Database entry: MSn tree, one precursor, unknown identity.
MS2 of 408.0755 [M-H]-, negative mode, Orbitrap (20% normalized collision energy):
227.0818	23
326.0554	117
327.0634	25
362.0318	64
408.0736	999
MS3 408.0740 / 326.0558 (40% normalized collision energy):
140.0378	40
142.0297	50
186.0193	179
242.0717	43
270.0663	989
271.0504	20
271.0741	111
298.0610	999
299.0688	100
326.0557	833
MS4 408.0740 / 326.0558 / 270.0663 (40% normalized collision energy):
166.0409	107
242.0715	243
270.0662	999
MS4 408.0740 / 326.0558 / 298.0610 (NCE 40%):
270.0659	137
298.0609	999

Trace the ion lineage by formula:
C21H15ClN3O4-, minus C2H7ClO gives C19H8N3O3-, minus C2O2 gives C17H8N3O-
C21H15ClN3O4-, minus C2H7ClO gives C19H8N3O3-, minus CO gives C18H8N3O2-
Formula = C21H16ClN3O4
Name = Cdc7-IN-1
Smiles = CCOC(=O)c1c(Nc2ccccc2Cl)oc(C=C2C=Nc3ncccc32)c1O
